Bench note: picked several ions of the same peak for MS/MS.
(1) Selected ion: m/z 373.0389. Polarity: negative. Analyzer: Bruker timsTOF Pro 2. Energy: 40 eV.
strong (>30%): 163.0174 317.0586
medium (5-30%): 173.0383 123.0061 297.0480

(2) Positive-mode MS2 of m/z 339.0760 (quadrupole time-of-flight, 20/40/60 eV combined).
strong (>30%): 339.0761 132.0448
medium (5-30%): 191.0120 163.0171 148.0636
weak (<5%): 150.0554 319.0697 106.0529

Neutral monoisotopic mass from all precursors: 338.0695 from 373.0389 as [M+Cl]-, 338.0687 from 339.0760 as [M+H]+.
{"formula": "C16H10F4N2O2", "fragments": "from the [M+H]+ precursor, 319.0697 C16H10F3N2O2+; 191.0120 C8H3F4O+; 163.0171 C7H3F4+; 148.0636 C8H8N2O+; 132.0448 C8H6NO+", "smiles": "Cc1nc2ccc(NC(=O)c3ccc(F)cc3C(F)(F)F)cc2o1"}
